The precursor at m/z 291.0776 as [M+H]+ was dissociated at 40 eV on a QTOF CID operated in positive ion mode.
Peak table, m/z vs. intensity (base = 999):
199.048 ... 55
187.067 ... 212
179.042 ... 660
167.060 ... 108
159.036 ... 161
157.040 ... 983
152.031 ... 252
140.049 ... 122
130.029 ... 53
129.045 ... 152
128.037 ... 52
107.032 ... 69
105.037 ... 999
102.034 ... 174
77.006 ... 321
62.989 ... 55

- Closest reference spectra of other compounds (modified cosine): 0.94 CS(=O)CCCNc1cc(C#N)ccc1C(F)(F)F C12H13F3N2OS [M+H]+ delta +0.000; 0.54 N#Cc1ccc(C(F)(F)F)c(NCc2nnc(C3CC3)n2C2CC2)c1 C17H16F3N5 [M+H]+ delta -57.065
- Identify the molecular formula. C12H13F3N2OS
- Deduce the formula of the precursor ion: C12H14F3N2OS+
- Structure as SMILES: C(CNc1ccc(C(F)(F)F)c(C#N)c1)CS(C)=O
